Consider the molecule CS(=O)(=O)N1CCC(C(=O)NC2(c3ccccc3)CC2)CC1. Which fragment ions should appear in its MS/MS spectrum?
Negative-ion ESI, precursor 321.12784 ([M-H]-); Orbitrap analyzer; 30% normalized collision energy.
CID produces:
Tall, 30-100%: 93.99663 [CH4NO2S-] | Medium, 5-30%: 78.98566 [CH3O2S-] 225.13998 [C15H17N2-] 243.15033 [C15H19N2O-] 321.12824 [C16H21N2O3S-] | Short, 0-5%: 158.06111 [C10H8NO-] 162.05924 [C6H12NO2S-] 196.11348 [C14H14N-]
